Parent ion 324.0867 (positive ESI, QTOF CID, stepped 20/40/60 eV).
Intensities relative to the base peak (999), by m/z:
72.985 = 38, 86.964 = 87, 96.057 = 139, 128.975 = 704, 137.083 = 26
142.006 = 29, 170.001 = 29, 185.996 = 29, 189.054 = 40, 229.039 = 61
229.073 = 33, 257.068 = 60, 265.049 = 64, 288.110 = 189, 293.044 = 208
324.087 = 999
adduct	[M+H]+
neutral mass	323.0785
precursor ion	C13H15ClN5O3+
fragments	293.044 C12H10ClN4O3+; 288.110 C13H14N5O3+; 265.049 C11H10ClN4O2+; 257.068 C12H9N4O3+; 229.039 C9H10ClN2O3+; 128.975 C5H2ClO2+; 96.057 C4H6N3+; 72.985 C3H2Cl+
neutral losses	CH5N (methylamine) to 293.044; ClH (hydrogen chloride) to 288.110
formula	C13H14ClN5O3
rdbe	9
groups	amide; furan; aryl chloride
smiles	CNC(=O)C1Cn2c(C)nnc2CN1C(=O)c1ccoc1Cl
